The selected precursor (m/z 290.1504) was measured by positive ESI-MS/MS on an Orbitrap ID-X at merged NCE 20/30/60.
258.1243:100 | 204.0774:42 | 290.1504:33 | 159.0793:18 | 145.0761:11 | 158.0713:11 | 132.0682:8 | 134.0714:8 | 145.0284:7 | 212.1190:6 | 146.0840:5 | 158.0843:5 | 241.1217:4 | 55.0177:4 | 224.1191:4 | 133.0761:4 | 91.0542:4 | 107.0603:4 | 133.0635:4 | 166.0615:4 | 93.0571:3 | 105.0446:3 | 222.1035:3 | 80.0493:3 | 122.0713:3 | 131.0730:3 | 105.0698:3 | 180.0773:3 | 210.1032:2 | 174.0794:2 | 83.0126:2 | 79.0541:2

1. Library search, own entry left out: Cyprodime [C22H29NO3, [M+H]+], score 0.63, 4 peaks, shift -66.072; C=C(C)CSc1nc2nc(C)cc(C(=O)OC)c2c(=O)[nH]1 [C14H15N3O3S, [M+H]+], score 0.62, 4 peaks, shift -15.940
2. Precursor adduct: [M+H]+
3. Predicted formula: C15H19N3O3
4. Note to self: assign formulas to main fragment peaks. 258.1243 C14H16N3O2+, 204.0774 C10H10N3O2+, 159.0793 C9H9N3+, 158.0713 C9H8N3+, 134.0714 C7H8N3+
5. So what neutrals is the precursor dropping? CH4O (methanol) to 258.1243
6. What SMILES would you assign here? COC1C2CC3CN(c4ncc(C)cc4[N+](=O)[O-])C1C3C2
